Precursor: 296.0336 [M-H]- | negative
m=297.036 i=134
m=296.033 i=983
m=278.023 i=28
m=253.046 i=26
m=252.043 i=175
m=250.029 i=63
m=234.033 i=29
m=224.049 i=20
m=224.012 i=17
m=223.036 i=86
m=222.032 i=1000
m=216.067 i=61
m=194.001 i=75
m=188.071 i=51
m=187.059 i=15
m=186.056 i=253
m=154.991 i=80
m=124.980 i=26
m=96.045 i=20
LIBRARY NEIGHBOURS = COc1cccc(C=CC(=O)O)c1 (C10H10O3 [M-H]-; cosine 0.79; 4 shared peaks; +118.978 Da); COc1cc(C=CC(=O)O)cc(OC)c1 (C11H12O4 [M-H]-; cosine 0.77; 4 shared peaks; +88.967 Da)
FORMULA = C13H12ClNO5
FRAGMENTS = 252.043 C12H11ClNO3-; 222.032 C11H9ClNO2-; 186.056 C11H8NO2-
RDBE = 8
GROUPS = carboxylic acid, amide, benzene ring, pyrrolidine, aryl chloride
SMILES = O=C(O)C1CCCN1C(=O)c1cc(Cl)c2c(c1)OCO2
INSTRUMENT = Bruker timsTOF Pro 2
COLLISION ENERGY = 20 eV
CCS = 168.2
